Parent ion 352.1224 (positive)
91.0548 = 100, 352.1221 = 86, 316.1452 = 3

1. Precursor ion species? [M+H]+
2. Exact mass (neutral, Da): 351.1138
3. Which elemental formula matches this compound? C20H18ClN3O
4. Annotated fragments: 316.1452 C20H18N3O+, 91.0548 C7H7+
5. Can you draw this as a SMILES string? O=c1c(Cl)c(N2CCc3ccccc3C2)cnn1Cc1ccccc1
6. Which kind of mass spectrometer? Bruker timsTOF Pro 2
7. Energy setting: 20/40/60 eV combined
